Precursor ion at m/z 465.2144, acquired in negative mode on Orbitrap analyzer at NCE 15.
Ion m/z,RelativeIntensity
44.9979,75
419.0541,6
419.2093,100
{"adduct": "[M+HCOO]-", "neutral_mass": "420.2161", "formula": "C24H28N4O3", "smiles": "CCOc1ccccc1C(=O)N1CCCC1C(=O)NCc1nc2ccccc2n1CC"}
